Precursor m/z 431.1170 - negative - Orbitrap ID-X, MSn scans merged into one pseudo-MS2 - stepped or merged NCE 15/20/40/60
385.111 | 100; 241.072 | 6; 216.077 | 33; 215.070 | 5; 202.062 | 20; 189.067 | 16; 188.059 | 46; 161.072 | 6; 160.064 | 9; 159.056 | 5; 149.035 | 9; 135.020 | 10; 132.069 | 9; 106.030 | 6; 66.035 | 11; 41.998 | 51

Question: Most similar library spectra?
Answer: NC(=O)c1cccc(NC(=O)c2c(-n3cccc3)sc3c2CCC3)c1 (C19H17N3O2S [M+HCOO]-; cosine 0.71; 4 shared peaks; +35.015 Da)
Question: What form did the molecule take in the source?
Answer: [M+HCOO]-
Question: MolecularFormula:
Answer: C19H16F2N4O3
Question: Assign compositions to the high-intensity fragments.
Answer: 385.111 C19H15F2N4O3-; 241.072 C12H9N4O2-; 216.077 C11H10N3O2-; 202.062 C10H8N3O2-; 188.059 C10H8N2O2-; 149.035 C7H5N2O2-; 66.035 C4H4N-; 41.998 CNO-
Question: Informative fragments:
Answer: 41.998 = cyanate
Question: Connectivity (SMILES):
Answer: O=C(Cn1cc(-c2nc(C3CC3)no2)ccc1=O)NCc1ccc(F)cc1F
